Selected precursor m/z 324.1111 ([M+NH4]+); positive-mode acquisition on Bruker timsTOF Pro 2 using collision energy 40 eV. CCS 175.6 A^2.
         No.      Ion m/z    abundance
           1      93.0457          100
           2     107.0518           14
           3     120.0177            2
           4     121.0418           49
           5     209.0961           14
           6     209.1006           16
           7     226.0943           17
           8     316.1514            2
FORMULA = C13H14N4O3S
RDBE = 9
GROUPS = amide; sulfonamide; benzene ring
NAME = 5-methyl-N-[4-(sulfamoylmethyl)phenyl]pyrazine-2-carboxamide
SMILES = Cc1cnc(C(=O)Nc2ccc(CS(N)(=O)=O)cc2)cn1
